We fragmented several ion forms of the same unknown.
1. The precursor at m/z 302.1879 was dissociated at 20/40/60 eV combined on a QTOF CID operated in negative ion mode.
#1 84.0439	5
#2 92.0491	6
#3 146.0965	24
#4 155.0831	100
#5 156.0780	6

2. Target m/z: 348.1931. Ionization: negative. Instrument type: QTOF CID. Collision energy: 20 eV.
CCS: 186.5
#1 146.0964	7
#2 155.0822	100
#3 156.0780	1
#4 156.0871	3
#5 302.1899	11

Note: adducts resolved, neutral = 303.1952 from 302.1879 as [M-H]-, 303.1949 from 348.1931 as [M+HCOO]-.
Formula	C17H25N3O2
Fragments	from the [M+HCOO]- precursor, 302.1899 C17H24N3O2-; 155.0822 C7H11N2O2-; 146.0964 C10H12N-
Smiles	C(C)NC(=O)CNC(=O)CCN1c2ccccc2CCC1C
